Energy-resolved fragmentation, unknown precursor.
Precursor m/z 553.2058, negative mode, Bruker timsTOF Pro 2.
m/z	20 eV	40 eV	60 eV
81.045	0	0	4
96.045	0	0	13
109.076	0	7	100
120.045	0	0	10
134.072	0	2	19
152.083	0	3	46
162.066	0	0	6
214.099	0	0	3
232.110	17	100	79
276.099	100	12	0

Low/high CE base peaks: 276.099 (C13H14N3O4-) / 109.076 (C6H9N2-).
Which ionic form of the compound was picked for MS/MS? [2M-H]-. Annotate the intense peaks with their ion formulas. 276.099 C13H14N3O4-; 232.110 C12H14N3O2-; 152.083 C7H10N3O-; 134.072 C7H8N3-; 109.076 C6H9N2-; 96.045 C5H6NO-. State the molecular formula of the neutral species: C13H15N3O4. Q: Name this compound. 5-({[5-(propan-2-yl)-1H-pyrazol-3-yl]formamido}methyl)furan-2-carboxylic acid. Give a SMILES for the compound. CC(C)c1cc(C(=O)NCc2ccc(C(=O)O)o2)n[nH]1.
